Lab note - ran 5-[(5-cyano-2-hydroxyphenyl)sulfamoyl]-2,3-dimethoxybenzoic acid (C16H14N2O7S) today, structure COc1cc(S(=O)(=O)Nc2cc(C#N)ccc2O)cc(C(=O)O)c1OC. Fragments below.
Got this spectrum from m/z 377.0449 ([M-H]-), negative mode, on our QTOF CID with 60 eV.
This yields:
low abundance (below 5%) at m/z 201.0207.
less abundant (5-30%) at m/z 63.9633; 92.0270; 107.0506; 123.0084; 133.0403; 137.0616; 138.0321; 166.0269.
abundant (above 30% of base peak) at m/z 107.0144; 122.0376.
